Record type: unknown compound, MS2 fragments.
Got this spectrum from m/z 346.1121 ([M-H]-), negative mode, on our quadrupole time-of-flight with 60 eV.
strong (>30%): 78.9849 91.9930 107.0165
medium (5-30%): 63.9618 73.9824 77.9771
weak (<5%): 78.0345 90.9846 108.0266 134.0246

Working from [M-H]-: M = 346.1121 + 1.0073 = 347.1194 Da.
Mass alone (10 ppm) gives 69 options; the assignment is C18H21NO4S, error +0.7 ppm, RDBE 9.
Fragment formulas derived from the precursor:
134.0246 C7H4NO2-, loss of C11H16O2S
107.0165 C3H7O2S-, loss of C15H13NO2
91.9930 C2H4O2S-, loss of C16H16NO2
78.9849 CH3O2S-, loss of C17H17NO2
77.9771 CH2O2S-, loss of C17H18NO2
73.9824 C2H2OS-, loss of C16H18NO3
63.9618 O2S-, loss of C18H20NO2
Possible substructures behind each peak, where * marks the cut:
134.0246 *Oc1ccc(NC(*)=O)cc1
107.0165 *C(C)S(C)(=O)=O
78.9849 *S(C)(=O)=O
77.9771 *S(C)(=O)=O
Everything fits N-[4-(3,5-dimethylphenoxy)phenyl]-2-methanesulfonylpropanamide, C18H21NO4S, SMILES Cc1cc(C)cc(Oc2ccc(NC(=O)C(C)S(C)(=O)=O)cc2)c1.
